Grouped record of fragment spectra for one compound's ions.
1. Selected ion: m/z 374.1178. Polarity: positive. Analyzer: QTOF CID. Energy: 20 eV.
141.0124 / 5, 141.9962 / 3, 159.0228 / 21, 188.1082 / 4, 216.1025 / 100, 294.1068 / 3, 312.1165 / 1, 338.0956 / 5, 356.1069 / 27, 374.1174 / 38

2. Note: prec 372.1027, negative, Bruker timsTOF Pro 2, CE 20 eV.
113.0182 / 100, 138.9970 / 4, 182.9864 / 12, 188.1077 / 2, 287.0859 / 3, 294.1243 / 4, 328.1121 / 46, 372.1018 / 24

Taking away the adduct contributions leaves 373.1105 from 374.1178 as [M+H]+; 373.1100 from 372.1027 as [M-H]-.
Formula: C18H19N3O4S
Fragments: from the [M-H]- precursor, 328.1121 C17H18N3O2S-, 182.9864 C6H3N2O3S-, 138.9970 C5H3N2OS-, 113.0182 C4H5N2S-
Smiles: Cc1ccc(N2CCC(C(=O)NCc3nc(C(=O)O)cs3)C2=O)cc1C
